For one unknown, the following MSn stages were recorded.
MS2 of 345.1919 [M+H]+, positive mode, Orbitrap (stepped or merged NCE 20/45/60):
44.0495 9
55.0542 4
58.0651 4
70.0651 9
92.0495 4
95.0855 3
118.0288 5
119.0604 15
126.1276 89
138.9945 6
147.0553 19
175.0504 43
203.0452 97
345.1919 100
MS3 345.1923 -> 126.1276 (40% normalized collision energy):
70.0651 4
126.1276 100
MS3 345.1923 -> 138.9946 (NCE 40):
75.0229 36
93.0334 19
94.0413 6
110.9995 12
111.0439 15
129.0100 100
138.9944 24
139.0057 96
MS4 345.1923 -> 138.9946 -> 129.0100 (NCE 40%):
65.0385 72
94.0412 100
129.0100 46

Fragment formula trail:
C18H25N4O3+ -(C10H9N3O3)-> C8H16N+
{"formula": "C18H24N4O3", "smiles": "CN1CCC(CCNC(=O)c2ccc3c(c2)NC(=O)CNC3=O)CC1"}
